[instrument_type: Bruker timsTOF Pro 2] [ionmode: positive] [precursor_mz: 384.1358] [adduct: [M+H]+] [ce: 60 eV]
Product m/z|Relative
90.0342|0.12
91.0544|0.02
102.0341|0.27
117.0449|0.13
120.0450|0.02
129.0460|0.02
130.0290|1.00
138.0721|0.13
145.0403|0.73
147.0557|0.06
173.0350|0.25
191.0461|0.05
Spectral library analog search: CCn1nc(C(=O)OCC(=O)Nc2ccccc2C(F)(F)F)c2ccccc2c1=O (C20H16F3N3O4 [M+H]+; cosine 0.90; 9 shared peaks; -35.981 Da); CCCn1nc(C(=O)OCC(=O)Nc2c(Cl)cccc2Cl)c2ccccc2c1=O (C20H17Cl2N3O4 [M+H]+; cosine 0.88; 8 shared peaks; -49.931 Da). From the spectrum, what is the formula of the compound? C20H18FN3O4. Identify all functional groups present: ester, amide, benzene ring, aryl fluoride. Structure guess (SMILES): CCn1nc(C(=O)OC(C)C(=O)Nc2ccccc2F)c2ccccc2c1=O.
